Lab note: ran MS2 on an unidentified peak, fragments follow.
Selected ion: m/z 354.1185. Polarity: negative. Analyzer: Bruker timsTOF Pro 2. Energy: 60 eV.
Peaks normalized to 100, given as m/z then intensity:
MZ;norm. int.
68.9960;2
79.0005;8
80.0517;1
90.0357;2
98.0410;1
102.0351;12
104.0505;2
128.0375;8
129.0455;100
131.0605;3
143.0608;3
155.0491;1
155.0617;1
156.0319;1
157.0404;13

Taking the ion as [M-H]-, the neutral mass is 354.1185 + 1.0073 = 355.1258 Da.
72 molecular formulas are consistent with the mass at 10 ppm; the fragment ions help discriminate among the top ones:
C15H16F3N5O2 +0.5 ppm, 100%
C16H20F2N3O2P -1.0 ppm, 98%
C20H19ClFN3 +1.8 ppm, 98%
C18H18FN5S -2.6 ppm, 98%
C18H15F2N5O +3.7 ppm, 98%
In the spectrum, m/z 68.9960 is attributed to CF3- from C15H16F3N5O2, which C20H19ClFN3 cannot reproduce.
The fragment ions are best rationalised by C15H16F3N5O2 (delta +0.5 ppm, RDBE 9).
Key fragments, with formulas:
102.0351 C7H4N-, loss of C8H11F3N4O2
79.0005 C2HF2O-, loss of C13H14FN5O
This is rac-1-[(2R,3R)-3-methyl-2-(trifluoromethyl)morpholin-4-yl]-2-[4-(1H-1,2,3,4-tetrazol-1-yl)phenyl]ethan-1-one (C15H16F3N5O2): c1(CC(=O)N2CCOC(C(F)(F)F)C2C)ccc(-n2cnnn2)cc1
